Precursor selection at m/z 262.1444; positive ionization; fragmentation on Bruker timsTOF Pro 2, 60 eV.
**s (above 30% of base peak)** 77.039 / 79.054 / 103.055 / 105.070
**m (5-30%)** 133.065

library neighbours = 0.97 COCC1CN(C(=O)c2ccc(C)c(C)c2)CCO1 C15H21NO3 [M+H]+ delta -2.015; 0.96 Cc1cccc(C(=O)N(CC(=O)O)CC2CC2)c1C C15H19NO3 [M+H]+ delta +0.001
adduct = [M+H-NH3]+
neutral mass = 278.1630
formula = C15H22N2O3
fragments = 133.065 C9H9O+, 105.070 C8H9+, 103.055 C8H7+, 77.039 C6H5+
smiles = COCCN(C(=O)c1cccc(C)c1C)C(C)C(N)=O
name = 2-[1-(2,3-dimethylphenyl)-N-(2-methoxyethyl)formamido]propanamide
